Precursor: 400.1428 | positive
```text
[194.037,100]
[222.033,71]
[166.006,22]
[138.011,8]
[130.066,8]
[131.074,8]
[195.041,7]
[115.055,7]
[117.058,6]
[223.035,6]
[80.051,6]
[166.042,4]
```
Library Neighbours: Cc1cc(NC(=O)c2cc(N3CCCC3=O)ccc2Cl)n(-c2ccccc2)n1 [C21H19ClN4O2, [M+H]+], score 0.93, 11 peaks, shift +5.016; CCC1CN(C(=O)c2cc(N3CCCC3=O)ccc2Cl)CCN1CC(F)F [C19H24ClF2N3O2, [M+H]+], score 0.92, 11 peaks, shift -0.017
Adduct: [M+H]+
Formula: C21H22ClN3O3
Fragments: 222.033 C11H9ClNO2+, 194.037 C10H9ClNO+, 166.006 C8H5ClNO+
Smiles: O=C(NCc1ccnc(OCC2CC2)c1)c1cc(N2CCCC2=O)ccc1Cl
Instrument: Bruker timsTOF Pro 2
Collision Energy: 60 eV
Ccs: 196.3
